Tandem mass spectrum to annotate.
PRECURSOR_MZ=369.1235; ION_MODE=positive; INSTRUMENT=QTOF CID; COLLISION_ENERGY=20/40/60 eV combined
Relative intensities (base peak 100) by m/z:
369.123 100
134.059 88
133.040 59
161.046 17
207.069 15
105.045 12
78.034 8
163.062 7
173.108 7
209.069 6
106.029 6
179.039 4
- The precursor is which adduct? [M+H]+
- What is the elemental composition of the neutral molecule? C18H17ClN6O
- Identity: 6-chloro-4-cyclopropyl-1-{3-methyl-3H-[1,2,3]triazolo[4,5-b]pyridine-6-carbonyl}-1,2,3,4-tetrahydroquinoxaline
- Molecular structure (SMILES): Cn1nnc2cc(C(=O)N3CCN(C4CC4)c4cc(Cl)ccc43)cnc21
